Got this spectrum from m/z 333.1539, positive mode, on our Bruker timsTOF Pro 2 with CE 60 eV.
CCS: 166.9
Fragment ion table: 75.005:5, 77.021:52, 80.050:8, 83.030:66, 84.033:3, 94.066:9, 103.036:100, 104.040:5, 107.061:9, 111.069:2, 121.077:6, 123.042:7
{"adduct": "[M+H]+", "formula": "C14H19F3N4O2", "smiles": "COC1CN(C(=O)C2(C(F)(F)F)CCC2)CC1c1cn(C)nn1"}
